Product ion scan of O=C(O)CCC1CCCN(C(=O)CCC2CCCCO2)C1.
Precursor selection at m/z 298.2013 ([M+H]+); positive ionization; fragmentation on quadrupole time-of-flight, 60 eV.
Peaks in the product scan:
       m/z Intensität  Zuordnung
   96.0816        100    C6H10N+
   95.0859         18     C7H11+
   81.0706         18      C6H9+
   79.0548         14      C6H7+
  140.1074         14   C8H14NO+
   77.0393          9      C6H5+
   93.0708          9      C7H9+
  121.0657          7     C8H9O+
   91.0549          6      C7H7+
   97.0653          5     C6H9O+
   81.0580          5     C5H7N+
   80.0504          5     C5H6N+
  123.0809          4    C8H11O+
  112.1125          3    C7H14N+
  138.0917          3   C8H12NO+
   85.0286          3    C4H5O2+
